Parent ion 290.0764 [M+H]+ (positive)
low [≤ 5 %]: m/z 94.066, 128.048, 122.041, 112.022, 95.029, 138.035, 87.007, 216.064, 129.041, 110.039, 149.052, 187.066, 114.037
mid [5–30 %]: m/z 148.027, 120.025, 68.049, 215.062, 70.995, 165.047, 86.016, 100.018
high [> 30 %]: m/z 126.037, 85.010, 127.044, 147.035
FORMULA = C14H12FN3OS
FRAGMENTS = 165.047 C8H6FN2O+, 147.035 C8H4FN2+, 126.037 C6H8NS+
RDBE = 10
SMILES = Cc1nc(C)c(Cn2cnc3cc(F)ccc3c2=O)s1
NAME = 3-[(2,4-dimethyl-1,3-thiazol-5-yl)methyl]-7-fluoro-3,4-dihydroquinazolin-4-one
INSTRUMENT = Bruker timsTOF Pro 2
COLLISION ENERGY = 60 eV
CCS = 166.0
